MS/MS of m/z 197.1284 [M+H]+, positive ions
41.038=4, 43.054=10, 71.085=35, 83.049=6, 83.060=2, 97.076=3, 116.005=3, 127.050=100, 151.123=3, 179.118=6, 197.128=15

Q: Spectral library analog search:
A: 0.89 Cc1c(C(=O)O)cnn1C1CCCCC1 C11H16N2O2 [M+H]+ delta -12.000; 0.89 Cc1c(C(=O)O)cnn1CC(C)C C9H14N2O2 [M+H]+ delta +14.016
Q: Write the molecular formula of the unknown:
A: C10H16N2O2
Q: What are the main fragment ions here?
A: 127.050 C5H7N2O2+, 71.085 C5H11+, 43.054 C3H7+
Q: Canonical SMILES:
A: CC(C)C(C)n1ncc(C(=O)O)c1C
Q: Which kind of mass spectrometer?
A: Orbitrap ID-X
Q: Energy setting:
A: NCE 20%
